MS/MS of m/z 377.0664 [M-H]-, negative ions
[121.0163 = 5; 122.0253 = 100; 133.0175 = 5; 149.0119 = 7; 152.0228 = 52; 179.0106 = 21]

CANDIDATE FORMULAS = C16H15ClN4O5 (+1.5 ppm), C10H20Cl2N4O7 (+7.3 ppm), C11H17F3N2O7S (+7.5 ppm); 171 CHNOPSFCl formulas within 10 ppm
FORMULA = C16H15ClN4O5
SMILES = COc1cc([N+](=O)[O-])ccc1NC(=O)CNc1ccc(Cl)c(C(N)=O)c1
INSTRUMENT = Bruker timsTOF Pro 2
COLLISION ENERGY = 60 eV
CCS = 190.9
